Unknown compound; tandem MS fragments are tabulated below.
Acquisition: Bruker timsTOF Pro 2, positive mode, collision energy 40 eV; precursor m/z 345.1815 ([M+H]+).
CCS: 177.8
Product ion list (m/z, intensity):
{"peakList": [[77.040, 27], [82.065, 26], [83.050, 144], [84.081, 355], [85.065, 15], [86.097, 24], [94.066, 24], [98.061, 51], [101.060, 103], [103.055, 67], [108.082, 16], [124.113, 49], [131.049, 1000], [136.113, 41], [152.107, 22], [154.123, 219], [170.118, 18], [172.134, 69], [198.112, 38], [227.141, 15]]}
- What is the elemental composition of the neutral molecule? C19H24N2O4
- Compound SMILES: C(=O)(NCc1coc2ccccc12)N1CC(C)(C)OC2(CCOC2)C1
